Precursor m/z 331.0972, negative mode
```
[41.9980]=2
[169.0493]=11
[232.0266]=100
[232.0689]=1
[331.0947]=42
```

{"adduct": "[M-H]-", "neutral_mass": "332.1042", "formula": "C13H20N2O6S", "groups": "ester; sulfonamide; urea; furan", "smiles": "CCCCNC(=O)NS(=O)(=O)c1ccc(C(=O)OC(C)C)o1", "instrument": "Orbitrap ID-X", "collision_energy": "20% (normalized)"}
